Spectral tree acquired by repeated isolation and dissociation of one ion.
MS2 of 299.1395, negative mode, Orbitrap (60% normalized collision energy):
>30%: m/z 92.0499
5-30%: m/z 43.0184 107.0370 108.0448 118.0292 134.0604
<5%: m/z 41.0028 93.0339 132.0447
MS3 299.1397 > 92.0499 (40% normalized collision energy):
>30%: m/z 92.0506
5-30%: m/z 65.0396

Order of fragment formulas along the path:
C17H19N2O3- -(C11H13NO3)-> C6H6N-
- Which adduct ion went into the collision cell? [M-H]-
- MolecularFormula: C17H20N2O3
- Tentative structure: c1(NC(=O)Nc2ccccc2OCCOCC)ccccc1
